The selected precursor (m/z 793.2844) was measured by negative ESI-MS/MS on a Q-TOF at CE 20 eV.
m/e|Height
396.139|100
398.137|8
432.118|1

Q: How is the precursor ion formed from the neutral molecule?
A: [2M-H]-
Q: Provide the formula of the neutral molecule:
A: C21H23N3O3S
Q: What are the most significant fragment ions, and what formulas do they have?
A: 396.139 C21H22N3O3S-
